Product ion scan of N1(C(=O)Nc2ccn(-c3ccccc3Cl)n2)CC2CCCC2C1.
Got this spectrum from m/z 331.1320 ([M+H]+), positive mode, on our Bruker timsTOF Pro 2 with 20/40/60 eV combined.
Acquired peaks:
mz,intensity,formula
67.0545,4,C5H7+
95.0858,20,C7H11+
112.1124,65,C7H14N+
117.0576,7,
150.0108,5,
157.0635,6,
177.0225,8,C9H6ClN2+
185.0586,5,
220.0279,91,C10H7ClN3O+
331.1328,100,C17H20ClN4O+
CCS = 181.7
